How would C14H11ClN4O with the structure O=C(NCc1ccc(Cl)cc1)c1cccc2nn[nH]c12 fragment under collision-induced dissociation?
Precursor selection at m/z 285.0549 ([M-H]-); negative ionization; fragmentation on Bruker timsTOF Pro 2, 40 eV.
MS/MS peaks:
89.027 4
90.036 100
111.001 2 C6H4Cl-
117.033 22 C8H5O-
118.041 99 C6H4N3-
132.032 5
143.036 3 C7H3N4-
145.040 2
285.056 33 C14H10ClN4O-
CCS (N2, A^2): 167.6
